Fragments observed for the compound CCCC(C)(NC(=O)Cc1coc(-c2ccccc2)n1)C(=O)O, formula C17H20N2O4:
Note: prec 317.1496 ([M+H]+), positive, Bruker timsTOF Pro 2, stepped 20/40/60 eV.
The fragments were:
**Strong** 86.0967 103.0548 271.1447
**Medium** 77.0386 105.0341 130.0660 132.1027 158.0605 185.0720 186.0556 317.1500
**Weak** 299.1383
Collision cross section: 177.9
